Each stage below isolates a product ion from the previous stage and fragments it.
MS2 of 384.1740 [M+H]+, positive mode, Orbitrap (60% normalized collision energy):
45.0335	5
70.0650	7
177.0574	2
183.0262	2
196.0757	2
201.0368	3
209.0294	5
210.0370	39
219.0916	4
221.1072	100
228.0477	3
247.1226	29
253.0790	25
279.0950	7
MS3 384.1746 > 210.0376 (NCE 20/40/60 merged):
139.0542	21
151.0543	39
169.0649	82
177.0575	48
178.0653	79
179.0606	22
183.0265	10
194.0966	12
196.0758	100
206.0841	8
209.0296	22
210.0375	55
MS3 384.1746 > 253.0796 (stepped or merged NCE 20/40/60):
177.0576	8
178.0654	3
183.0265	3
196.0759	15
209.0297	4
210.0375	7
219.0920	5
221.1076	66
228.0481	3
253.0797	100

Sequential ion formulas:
C21H26N3O2S+ -(C8H18N2O2)-> C13H8NS+
C21H26N3O2S+ -(C6H13NO2)-> C15H13N2S+
Which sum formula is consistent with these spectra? C21H25N3O2S
What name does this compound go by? quetiapine
Suggested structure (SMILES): OCCOCCN1CCN(C2=Nc3ccccc3Sc3ccccc32)CC1
